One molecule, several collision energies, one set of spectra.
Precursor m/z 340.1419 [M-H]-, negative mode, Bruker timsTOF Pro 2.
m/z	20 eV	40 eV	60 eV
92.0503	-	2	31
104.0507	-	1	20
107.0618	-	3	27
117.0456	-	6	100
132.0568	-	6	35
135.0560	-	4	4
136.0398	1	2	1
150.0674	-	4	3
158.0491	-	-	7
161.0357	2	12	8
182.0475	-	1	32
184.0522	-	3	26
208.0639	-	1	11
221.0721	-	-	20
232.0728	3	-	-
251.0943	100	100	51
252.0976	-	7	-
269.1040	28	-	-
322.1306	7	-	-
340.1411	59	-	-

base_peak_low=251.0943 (C14H11N4O-); base_peak_high=117.0456 (C7H5N2-)
{"formula": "C17H19N5O3", "smiles": "NC(=O)CCNC(=O)c1ccccc1NC(=O)c1cc(C2CC2)[nH]n1", "name": "N-{2-[(2-carbamoylethyl)carbamoyl]phenyl}-5-cyclopropyl-1H-pyrazole-3-carboxamide"}
